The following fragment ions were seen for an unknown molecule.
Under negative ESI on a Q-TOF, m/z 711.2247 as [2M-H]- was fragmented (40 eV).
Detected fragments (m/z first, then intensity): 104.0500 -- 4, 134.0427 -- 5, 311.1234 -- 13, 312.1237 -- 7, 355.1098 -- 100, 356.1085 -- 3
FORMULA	C19H17FN2O4
RDBE	12
SMILES	O=C(O)c1ccc(CNC(=O)c2cc(N3CCCC3=O)ccc2F)cc1
